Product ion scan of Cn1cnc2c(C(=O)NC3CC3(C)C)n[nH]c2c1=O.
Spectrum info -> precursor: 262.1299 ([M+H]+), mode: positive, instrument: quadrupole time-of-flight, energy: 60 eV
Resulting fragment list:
64.0185 7.9, 65.0138 6.6, 69.0709 3.7, 71.0736 7.1, 92.0133 22.8, 92.0245 13.3, 121.0411 2.9, 177.0404 100.0
CCS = 159.1
